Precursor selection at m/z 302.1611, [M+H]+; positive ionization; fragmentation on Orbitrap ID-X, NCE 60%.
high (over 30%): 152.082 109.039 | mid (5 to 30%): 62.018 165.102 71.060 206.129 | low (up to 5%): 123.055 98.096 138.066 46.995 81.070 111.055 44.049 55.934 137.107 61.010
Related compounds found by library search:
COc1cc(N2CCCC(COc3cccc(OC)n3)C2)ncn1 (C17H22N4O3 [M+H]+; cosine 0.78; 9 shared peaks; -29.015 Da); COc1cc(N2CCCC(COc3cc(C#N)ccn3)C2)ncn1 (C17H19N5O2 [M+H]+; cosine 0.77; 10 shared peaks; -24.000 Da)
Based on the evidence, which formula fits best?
C15H19N5O2
Predicted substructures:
piperidine; pyrimidine
Give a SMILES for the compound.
Cn1cnc(N2CCCC(COc3ncccn3)C2)cc1=O
